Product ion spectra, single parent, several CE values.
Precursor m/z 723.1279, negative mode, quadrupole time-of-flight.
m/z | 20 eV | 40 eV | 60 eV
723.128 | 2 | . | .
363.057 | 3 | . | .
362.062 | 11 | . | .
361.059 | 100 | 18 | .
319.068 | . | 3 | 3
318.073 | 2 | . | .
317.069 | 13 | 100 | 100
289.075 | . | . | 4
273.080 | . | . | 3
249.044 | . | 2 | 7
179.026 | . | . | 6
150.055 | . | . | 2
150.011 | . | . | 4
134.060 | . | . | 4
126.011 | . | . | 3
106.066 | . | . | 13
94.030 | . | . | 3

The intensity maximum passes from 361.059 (C17H14ClN2O5-) at low energy to 317.069 (C16H14ClN2O3-) at high energy.
Note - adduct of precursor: [2M-H]-
Which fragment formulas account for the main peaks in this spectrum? 361.059 C17H14ClN2O5-; 317.069 C16H14ClN2O3-; 106.066 C7H8N-
Give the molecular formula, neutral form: C17H15ClN2O5
Candidate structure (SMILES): c1(Cl)ccccc1N1CCCC(NC(=O)c2ccc(C(=O)O)o2)C1=O
